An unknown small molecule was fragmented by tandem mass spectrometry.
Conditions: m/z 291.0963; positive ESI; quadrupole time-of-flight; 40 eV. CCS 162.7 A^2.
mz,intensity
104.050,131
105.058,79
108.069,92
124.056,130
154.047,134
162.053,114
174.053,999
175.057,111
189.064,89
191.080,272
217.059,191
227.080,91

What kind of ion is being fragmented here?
[M+H]+
What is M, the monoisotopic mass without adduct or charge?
290.0878
Formula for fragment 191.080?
C8H10F3N2+
What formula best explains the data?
C12H13F3N2O3
Equivalents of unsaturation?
6
Inferred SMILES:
c1c(NCC(F)(F)F)cccc1NC(=O)C(C)C(=O)O
